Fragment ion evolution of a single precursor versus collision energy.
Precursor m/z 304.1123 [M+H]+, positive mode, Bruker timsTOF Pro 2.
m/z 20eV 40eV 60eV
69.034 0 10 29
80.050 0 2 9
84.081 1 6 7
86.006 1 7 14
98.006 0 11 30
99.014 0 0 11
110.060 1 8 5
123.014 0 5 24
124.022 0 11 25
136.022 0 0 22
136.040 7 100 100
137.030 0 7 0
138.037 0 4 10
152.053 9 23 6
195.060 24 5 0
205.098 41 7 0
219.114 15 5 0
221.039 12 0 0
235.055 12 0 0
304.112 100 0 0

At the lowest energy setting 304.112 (C15H18N3O2S+) is the base peak; at the highest, 136.040 (C7H6NO2+) is.
- Exercise: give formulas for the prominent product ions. 219.114 C12H15N2O2+; 205.098 C11H13N2O2+; 195.060 C9H11N2OS+; 152.053 C8H10NS+; 138.037 C7H8NS+; 136.040 C7H6NO2+; 136.022 C7H6NS+; 124.022 C6H6NS+
- Neutral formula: C15H17N3O2S
- Please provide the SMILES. c1csc(C2CCCCN2C(=O)c2cc(C3CC3)on2)n1
